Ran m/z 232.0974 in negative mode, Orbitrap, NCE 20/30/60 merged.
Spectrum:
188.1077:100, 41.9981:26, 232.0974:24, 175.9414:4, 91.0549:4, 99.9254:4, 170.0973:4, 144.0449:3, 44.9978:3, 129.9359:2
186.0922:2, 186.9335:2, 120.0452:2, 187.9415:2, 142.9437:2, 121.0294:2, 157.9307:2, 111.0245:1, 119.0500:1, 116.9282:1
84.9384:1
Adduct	[M-H]-
Formula	C13H15NO3
Smiles	CC(C)C(C(=O)O)N1Cc2ccccc2C1=O
Name	(2R)-3-methyl-2-(1-oxo-2,3-dihydro-1H-isoindol-2-yl)butanoic acid
Reported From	Hericium erinaceus
